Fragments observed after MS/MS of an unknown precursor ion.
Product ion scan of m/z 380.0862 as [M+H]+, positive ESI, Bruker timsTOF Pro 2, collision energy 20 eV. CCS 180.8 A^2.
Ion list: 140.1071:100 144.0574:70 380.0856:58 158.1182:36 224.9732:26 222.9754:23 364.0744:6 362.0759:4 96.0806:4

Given [M+H]+, one obtains M = 380.0862 - 1.0073 = 379.0789 Da.
Allowing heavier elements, C18H22BrNO3 fits at +1.6 ppm (RDBE 8).
Here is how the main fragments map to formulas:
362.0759 C18H21BrNO2+, loss of water (H2O)
222.9754 C10H8BrO+, loss of C8H15NO2
158.1182 C8H16NO2+, loss of C10H7BrO
144.0574 C10H8O+, loss of C8H15BrNO2
140.1071 C8H14NO+, loss of C10H9BrO2
96.0806 C6H10N+, loss of C12H13BrO3
So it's O=C(O)CCC1CCCN(C(=O)C2CC2c2ccc(Br)cc2)C1, which fits C18H22BrNO3.
